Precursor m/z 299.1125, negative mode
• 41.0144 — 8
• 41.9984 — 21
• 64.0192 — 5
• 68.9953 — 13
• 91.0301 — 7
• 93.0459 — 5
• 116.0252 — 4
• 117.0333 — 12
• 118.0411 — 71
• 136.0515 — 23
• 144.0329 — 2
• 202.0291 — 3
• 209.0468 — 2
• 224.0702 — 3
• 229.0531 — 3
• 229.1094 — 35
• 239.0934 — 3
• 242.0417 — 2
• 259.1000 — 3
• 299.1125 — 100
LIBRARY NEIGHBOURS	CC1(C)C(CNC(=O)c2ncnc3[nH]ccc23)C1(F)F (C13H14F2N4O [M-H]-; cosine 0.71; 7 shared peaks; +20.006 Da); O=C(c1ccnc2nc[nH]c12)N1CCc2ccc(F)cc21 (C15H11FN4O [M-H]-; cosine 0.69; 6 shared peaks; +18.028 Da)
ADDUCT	[M-H]-
NEUTRAL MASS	300.1198
CANDIDATE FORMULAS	C13H15F3N4O (-0.1 ppm), C8H21N4O6P (-0.3 ppm), C12H22F2O4S (-3.0 ppm), C12H19F3O5 (+4.4 ppm), C18H20O2S (+4.6 ppm); 20 CHNOPSFCl formulas within 5 ppm
FORMULA	C13H15F3N4O
FRAGMENTS	229.1094 C12H13N4O-; 118.0411 C6H4N3-; 117.0333 C6H3N3-; 68.9953 CF3-; 41.9984 CNO-
SMILES	CC(C)(C)C(NC(=O)c1ccnc2[nH]ncc12)C(F)(F)F
INSTRUMENT	Orbitrap ID-X, MSn scans merged into one pseudo-MS2
COLLISION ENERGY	NCE 20/40/45/60 merged
